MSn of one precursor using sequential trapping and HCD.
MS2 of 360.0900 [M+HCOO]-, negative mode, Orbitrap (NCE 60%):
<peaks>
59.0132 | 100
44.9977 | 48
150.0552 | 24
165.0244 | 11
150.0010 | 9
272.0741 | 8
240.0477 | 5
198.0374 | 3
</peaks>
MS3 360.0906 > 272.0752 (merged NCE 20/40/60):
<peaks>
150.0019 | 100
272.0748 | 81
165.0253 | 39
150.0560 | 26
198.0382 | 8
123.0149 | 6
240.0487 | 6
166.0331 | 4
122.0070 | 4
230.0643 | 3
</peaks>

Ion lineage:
C18H18NO5S- -(C3H4O3)-> C15H14NO2S-
- Best-fit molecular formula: C17H17NO3S
- Library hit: 2-{[4-(acetylamino)phenyl]sulfanyl}benzyl acetate
- Resolved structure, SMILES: CC(=O)Nc1ccc(Sc2ccccc2COC(C)=O)cc1
